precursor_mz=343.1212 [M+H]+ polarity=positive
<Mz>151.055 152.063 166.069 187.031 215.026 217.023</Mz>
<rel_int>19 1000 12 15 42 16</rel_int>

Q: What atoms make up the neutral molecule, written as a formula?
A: C19H19ClN2O2
Q: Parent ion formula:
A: C19H20ClN2O2+
Q: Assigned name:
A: 1-{4-chloro-[1,1'-biphenyl]-3-carbonyl}piperidine-4-carboxamide
Q: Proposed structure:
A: NC(=O)C1CCN(C(=O)c2cc(-c3ccccc3)ccc2Cl)CC1
Q: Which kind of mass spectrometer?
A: Bruker timsTOF Pro 2
Q: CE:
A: 60 eV
Q: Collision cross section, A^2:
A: 182.1
